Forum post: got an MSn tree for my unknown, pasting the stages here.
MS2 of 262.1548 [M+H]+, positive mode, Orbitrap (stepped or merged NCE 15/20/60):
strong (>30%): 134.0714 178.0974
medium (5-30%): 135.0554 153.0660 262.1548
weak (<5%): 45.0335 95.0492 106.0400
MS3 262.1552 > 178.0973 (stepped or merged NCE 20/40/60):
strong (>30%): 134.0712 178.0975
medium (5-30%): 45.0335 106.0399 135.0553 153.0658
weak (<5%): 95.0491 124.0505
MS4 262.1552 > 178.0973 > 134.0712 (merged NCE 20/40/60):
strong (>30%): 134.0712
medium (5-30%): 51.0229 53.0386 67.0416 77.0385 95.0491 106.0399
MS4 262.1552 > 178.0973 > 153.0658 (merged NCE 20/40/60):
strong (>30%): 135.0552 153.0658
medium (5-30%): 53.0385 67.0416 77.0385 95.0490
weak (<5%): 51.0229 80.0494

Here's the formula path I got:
C14H20N3O2+ -(C5H8O)-> C9H12N3O+ -(C2H4O)-> C7H8N3+
So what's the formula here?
C14H19N3O2
Please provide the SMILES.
O=C(c1n[nH]c2c1CCC2)N1CCOCC1C1CC1
